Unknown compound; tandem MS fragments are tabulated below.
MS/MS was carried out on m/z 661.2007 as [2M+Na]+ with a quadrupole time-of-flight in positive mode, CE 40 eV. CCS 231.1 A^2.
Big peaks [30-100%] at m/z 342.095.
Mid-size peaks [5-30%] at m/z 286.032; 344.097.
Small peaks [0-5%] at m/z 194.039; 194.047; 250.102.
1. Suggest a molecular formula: C14H19F2NO3S
2. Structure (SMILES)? CC1(C)CCN(Cc2c(F)ccc(O)c2F)CCS1(=O)=O
3. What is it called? 4-[(2,6-difluoro-3-hydroxyphenyl)methyl]-7,7-dimethyl-1lambda6,4-thiazepane-1,1-dione
